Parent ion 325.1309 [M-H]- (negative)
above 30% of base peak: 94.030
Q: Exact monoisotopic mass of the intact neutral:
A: 326.1379
Q: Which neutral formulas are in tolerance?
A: C17H18N4O3 (+0.9 ppm), C16H22O7 (+5.0 ppm), C9H19FN6O6 (+9.7 ppm); 47 CHNOPSFCl formulas within 10 ppm
Q: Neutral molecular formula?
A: C17H18N4O3
Q: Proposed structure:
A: COC1CC(COc2cccnc2)N(C(=O)c2cc(C#N)c[nH]2)C1
Q: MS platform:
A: Bruker timsTOF Pro 2
Q: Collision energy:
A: 60 eV
Q: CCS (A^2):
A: 178.8
